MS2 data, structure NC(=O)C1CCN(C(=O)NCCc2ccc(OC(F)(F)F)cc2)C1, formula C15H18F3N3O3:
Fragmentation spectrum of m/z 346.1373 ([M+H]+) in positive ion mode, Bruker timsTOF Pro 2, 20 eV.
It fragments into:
98.0604 33
115.0871 64
124.0395 15
141.0664 100
329.1109 41
346.1381 78
CCS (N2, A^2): 167.9
